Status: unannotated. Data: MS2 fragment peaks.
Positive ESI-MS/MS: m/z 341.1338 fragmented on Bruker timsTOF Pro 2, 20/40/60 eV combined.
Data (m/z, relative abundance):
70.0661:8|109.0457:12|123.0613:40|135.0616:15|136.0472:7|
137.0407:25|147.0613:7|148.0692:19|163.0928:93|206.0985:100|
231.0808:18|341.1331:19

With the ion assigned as [M+H]+, the free molecule has mass 341.1338 - 1.0073 = 340.1265.
Formula: C16H21FN2O3S, +2.4 ppm, RDBE 7 (one of 68 candidates at 10 ppm).
Subformula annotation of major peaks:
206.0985 C12H13FNO+, loss of C4H9NO2S
163.0928 C11H12F+, loss of C5H10N2O3S
148.0692 C10H9F+, loss of C6H13N2O3S
147.0613 C10H8F+, loss of C6H14N2O3S
135.0616 C9H8F+, loss of C7H14N2O3S
123.0613 C8H8F+, loss of C8H14N2O3S
109.0457 C7H6F+, loss of C9H16N2O3S; fluorobenzyl
70.0661 C4H8N+, loss of C12H14FNO3S; pyrrolinium (proline/pyrrolidine immonium)
Give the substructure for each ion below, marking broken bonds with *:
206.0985 *C(=O)N1CCCC1c1ccc(F)cc1C
163.0928 *CCCC(*)c1ccc(F)cc1C
148.0692 *CCC(*)c1ccc(F)cc1C
147.0613 *CCC(*)c1ccc(F)cc1C
The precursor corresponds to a C16H21FN2O3S species with structure Cc1cc(F)ccc1C1CCCN1C(=O)NC1CCS(=O)(=O)C1.
